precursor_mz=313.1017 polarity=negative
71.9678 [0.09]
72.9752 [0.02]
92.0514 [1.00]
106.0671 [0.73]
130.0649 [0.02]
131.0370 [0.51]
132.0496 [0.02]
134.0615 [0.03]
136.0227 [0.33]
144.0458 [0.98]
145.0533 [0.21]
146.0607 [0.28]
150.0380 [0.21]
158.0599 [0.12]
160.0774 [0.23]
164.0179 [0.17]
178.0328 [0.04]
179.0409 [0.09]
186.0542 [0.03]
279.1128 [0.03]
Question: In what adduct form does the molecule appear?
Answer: [M-H]-
Question: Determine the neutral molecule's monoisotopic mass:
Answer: 314.1089
Question: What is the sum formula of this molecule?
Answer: C17H18N2O2S
Question: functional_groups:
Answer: amide, thioether, benzene ring
Question: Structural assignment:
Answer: Cc1ccc(NC(=O)CSCC(=O)Nc2ccccc2)cc1
Question: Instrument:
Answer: Bruker timsTOF Pro 2
Question: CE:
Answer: 40 eV
Question: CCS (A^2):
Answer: 177.4
